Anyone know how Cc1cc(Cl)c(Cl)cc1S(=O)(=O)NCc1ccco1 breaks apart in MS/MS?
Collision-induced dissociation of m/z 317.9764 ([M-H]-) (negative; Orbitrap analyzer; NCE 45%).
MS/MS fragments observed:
ProductMz Relative ion
64.9697 1.00 HO2S-
158.9765 0.77 C7H5Cl2-
222.9383 0.28 C7H5Cl2O2S-
63.9619 0.21 O2S-
173.9876 0.17
160.0063 0.12 C5H6NO3S-
317.9765 0.08
